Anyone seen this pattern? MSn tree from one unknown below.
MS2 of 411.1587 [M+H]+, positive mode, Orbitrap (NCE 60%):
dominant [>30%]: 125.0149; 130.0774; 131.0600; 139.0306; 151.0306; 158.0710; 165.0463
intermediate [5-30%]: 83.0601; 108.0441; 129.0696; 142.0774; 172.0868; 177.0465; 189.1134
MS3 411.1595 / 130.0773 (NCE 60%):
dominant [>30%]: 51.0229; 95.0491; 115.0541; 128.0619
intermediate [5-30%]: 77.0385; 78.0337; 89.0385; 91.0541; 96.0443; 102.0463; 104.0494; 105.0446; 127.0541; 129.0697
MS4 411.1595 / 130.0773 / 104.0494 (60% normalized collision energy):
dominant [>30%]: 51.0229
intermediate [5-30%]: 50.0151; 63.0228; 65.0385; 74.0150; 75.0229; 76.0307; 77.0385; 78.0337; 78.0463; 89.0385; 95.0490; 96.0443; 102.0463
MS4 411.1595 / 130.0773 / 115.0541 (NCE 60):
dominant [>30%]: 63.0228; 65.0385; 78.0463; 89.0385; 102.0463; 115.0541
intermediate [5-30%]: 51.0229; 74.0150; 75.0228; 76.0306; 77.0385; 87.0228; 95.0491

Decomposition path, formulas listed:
C22H24ClN4O2+, minus C12H14ClN4O2 gives C10H10+, minus CH3 gives C9H7+
Formula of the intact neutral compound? C22H23ClN4O2. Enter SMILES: Cc1nccn1-c1ncccc1CNC(=O)C1(c2ccccc2Cl)CCOCC1.
